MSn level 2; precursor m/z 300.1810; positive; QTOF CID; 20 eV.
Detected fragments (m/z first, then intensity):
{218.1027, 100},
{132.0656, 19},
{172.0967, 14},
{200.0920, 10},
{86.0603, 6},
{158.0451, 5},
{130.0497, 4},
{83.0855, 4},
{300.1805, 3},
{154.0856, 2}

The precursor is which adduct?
[M+H]+
Molecular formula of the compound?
C15H25NO5
Propose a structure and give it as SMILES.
O(C1CCCCC1)C(CC)C(=O)N1CCOC(C(=O)O)C1
